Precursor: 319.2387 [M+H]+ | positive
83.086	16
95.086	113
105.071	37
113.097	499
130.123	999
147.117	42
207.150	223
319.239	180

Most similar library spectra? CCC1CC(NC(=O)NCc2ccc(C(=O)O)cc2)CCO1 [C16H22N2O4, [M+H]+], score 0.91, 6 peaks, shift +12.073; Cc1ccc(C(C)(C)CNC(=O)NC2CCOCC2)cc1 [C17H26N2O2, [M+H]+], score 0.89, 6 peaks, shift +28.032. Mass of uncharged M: 318.2307. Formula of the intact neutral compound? C19H30N2O2. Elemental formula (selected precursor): C19H31N2O2+. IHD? 6. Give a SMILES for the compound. CCC1CC(NC(=O)NCc2ccccc2CC(C)C)CCO1. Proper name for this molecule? 3-(2-ethyloxan-4-yl)-1-{[2-(2-methylpropyl)phenyl]methyl}urea. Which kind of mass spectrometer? Bruker timsTOF Pro 2. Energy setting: 20 eV. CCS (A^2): 179.5.
